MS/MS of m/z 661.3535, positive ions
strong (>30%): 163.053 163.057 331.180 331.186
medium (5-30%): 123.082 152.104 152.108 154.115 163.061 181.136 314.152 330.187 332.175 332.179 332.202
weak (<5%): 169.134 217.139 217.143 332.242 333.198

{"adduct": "[2M+H]+", "neutral_mass": "330.1744", "formula": "C19H23FN2O2", "precursor_ion": "C38H47F2N4O4+", "fragments": "169.134 C9H17N2O+", "smiles": "Cc1c(CNC(=O)C2CC2C2CCNCC2)oc2ccc(F)cc12", "instrument": "Bruker timsTOF Pro 2", "collision_energy": "40 eV", "ccs": "251.6"}
